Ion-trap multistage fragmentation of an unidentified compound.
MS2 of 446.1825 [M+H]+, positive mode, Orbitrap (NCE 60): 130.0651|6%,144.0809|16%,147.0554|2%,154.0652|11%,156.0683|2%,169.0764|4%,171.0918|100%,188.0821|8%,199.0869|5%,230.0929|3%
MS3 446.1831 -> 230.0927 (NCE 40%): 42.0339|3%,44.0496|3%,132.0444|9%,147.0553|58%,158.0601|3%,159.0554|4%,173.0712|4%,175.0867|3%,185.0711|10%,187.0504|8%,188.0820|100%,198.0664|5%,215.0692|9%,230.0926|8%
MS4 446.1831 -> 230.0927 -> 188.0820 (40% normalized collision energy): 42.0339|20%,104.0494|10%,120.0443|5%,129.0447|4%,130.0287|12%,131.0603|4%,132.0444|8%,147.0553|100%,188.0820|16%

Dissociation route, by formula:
C24H24N5O4+ -(C12H12N2O2)-> C12H12N3O2+ -(C2H2O)-> C10H10N3O+
Top-ranked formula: C24H23N5O4
Metabolite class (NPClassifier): Alkaloids; Anthranilic acid alkaloids
Output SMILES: CC1NC2N(C1=O)c1ccccc1C2(O)CC1C(=O)NC(C)c2nc3ccccc3c(=O)n21
Compound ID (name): Fumiquinazoline a
